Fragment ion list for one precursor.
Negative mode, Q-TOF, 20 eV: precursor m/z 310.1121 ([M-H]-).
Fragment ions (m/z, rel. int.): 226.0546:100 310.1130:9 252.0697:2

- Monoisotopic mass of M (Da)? 311.1191
- Write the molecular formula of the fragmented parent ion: C15H20NO4S-
- Which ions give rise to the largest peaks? 226.0546 C10H12NO3S-
- m/z 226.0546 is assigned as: C10H12NO3S-
- To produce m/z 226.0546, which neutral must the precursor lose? C5H8O
- Empirical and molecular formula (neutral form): C15H21NO4S
- Hydrogen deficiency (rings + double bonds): 6
- Which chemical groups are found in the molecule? amide; sulfone; alcohol; benzene ring
- Assigned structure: CCc1ccc(C(=O)NC2CC(C)(O)C2)cc1S(C)(=O)=O
